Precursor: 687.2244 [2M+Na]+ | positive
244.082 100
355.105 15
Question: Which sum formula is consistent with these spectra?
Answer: C17H17FN2O4
Question: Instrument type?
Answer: Bruker timsTOF Pro 2
Question: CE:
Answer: 60 eV
Question: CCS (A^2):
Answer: 243.2
